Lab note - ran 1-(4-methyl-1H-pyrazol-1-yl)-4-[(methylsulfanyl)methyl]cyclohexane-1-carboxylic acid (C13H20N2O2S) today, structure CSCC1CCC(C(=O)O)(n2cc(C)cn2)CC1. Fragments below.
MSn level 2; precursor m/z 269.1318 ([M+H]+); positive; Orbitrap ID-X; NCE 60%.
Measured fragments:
42.034	3
43.018	3	C2H3O+
56.049	4
61.010	23	C2H5S+
67.054	5	C5H7+
77.038	4	C6H5+
83.060	100	C4H7N2+
91.054	26	C7H7+
93.069	55	C7H9+
95.049	17	C6H7O+
95.085	3	C7H11+
105.044	3	C6H5N2+
